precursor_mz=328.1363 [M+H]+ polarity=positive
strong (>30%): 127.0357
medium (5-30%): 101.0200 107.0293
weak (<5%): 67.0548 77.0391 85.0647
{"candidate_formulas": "C9H19F2N7O2S (+0.4 ppm), C10H23FN5O2PS (-1.2 ppm), C16H19F2NO4 (+2.5 ppm); 46 CHNOPSFCl formulas within 10 ppm", "formula": "C16H19F2NO4", "fragments": "127.0357 C7H5F2+; 107.0293 C7H4F+", "groups": "carboxylic acid, amide, benzene ring, aryl fluoride", "smiles": "O=C(O)CCN(Cc1ccc(F)c(F)c1)C(=O)C1CCCOC1", "name": "3-{N-[(3,4-difluorophenyl)methyl]-1-(oxan-3-yl)formamido}propanoic acid", "instrument": "Bruker timsTOF Pro 2", "collision_energy": "60 eV", "ccs": "170.0"}
